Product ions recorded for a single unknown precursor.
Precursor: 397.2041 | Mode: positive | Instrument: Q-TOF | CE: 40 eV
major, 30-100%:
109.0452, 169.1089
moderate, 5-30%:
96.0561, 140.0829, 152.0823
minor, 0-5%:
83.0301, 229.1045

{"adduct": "[M+H]+", "formula": "C22H25FN4O2", "smiles": "CC(NCc1nnc2n1CCOCC2)c1ccc(OCc2ccc(F)cc2)cc1"}
